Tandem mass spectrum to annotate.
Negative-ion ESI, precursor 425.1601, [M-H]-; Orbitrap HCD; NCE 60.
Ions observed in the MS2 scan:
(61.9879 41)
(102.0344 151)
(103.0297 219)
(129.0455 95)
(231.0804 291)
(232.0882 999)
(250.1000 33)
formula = C25H22N4O3
smiles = COc1cc(CNC(=O)c2cnc(-c3ccccc3)nc2-c2ccncc2)cc(OC)c1
